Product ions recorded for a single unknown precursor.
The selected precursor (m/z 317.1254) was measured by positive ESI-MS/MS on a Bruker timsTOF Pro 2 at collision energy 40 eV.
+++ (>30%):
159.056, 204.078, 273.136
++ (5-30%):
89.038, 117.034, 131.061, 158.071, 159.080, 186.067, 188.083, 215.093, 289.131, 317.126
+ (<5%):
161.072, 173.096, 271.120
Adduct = [M+H]+
Formula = C15H16N4O4
Name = 4-[3-methyl-4-(1H-1,2,4-triazol-1-yl)benzoyl]morpholine-3-carboxylic acid
Smiles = Cc1cc(C(=O)N2CCOCC2C(=O)O)ccc1-n1cncn1
